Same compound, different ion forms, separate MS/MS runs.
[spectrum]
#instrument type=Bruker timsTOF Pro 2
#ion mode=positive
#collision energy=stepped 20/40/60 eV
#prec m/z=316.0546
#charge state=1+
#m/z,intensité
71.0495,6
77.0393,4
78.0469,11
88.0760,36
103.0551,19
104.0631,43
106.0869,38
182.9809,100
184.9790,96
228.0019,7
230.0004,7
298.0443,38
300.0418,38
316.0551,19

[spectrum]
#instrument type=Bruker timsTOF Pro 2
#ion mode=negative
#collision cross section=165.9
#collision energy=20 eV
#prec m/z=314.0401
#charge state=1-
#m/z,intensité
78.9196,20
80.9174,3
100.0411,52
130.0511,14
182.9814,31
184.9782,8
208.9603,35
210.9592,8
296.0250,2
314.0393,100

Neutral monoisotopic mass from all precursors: 315.0473 from 316.0546 as [M+H]+; 315.0474 from 314.0401 as [M-H]-.
Q: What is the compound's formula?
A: C13H18BrNO3
Q: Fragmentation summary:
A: from the [M+H]+ precursor, 298.0443 C13H17BrNO2+, 182.9809 C8H8Br+, 106.0869 C4H12NO2+, 104.0631 C8H8+, 88.0760 C4H10NO+
Q: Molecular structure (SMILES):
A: c1(C)cc(Br)ccc1CC(=O)NC(C)(CO)CO
Q: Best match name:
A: 2-(4-bromo-2-methylphenyl)-N-(1,3-dihydroxy-2-methylpropan-2-yl)acetamide
